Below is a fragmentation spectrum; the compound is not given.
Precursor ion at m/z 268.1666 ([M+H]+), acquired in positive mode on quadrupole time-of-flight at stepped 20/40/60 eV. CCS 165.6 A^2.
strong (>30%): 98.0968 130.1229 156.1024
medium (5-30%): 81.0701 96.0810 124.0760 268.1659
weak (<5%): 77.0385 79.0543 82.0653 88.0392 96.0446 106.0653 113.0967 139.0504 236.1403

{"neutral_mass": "267.1583", "precursor_ion": "C13H22N3O3+", "fragments": "156.1024 C8H14NO2+, 130.1229 C7H16NO+, 124.0760 C7H10NO+, 98.0968 C6H12N+, 81.0701 C6H9+", "formula": "C13H21N3O3", "groups": "methoxy, urea, piperidine", "smiles": "n1oc(CNC(=O)N2CCC(COC)CC2)cc1C", "name": "4-(methoxymethyl)-N-[(3-methyl-1,2-oxazol-5-yl)methyl]piperidine-1-carboxamide"}
